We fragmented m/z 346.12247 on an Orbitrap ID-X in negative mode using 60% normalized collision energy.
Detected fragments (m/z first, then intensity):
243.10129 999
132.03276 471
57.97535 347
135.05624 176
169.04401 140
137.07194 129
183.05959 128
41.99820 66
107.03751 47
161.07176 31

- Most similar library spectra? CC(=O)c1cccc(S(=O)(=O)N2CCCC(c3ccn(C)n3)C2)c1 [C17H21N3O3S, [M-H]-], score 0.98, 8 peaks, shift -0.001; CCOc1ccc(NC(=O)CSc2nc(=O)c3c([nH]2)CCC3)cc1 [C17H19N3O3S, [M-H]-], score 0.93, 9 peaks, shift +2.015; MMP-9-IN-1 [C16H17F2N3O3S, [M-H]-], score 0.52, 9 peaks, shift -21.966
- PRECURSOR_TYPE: [M-H]-
- MONOISOTOPIC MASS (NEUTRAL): 347.1304
- Formula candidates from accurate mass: C13H25F3NO2PS (+0.5 ppm), C17H21N3O3S (-1.8 ppm), C11H24Cl2FN5O2 (+1.8 ppm), C10H18FN9O2S (+2.7 ppm), C17H18FN3O4 (+4.6 ppm); 36 CHNOPSFCl formulas within 5 ppm
- Anyone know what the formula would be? C17H21N3O3S
- For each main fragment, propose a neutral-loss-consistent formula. 169.04401 C7H9N2OS-; 135.05624 C7H7N2O-; 57.97535 CNS-
- Hydrogen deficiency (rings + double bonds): 9
- Candidate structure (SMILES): CCCc1cc(=O)nc(SCC(=O)Nc2ccc(OCC)cc2)[nH]1
